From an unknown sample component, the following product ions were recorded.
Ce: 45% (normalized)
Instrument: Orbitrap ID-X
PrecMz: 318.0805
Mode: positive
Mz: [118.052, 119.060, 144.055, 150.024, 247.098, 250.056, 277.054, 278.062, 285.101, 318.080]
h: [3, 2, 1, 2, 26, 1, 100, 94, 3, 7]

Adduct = [M+H]+
Formula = C17H11N5S
Smiles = N#CCSc1nc2ccccc2c2nc(-c3ccccc3)nn12
